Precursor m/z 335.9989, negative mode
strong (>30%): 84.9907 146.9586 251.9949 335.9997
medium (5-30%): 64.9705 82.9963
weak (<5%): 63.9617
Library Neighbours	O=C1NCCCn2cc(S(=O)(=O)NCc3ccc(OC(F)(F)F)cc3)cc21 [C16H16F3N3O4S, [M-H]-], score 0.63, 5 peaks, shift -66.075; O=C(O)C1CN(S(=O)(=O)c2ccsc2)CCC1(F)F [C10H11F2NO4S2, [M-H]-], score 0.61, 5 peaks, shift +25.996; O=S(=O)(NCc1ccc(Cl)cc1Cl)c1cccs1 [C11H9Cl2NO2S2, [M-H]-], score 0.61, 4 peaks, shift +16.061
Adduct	[M-H]-
Formula	C12H10F3NO3S2
Smiles	O=S(=O)(NCc1ccccc1OC(F)(F)F)c1ccsc1
Instrument	Bruker timsTOF Pro 2
Collision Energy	20/40/60 eV combined
Ccs	167.0
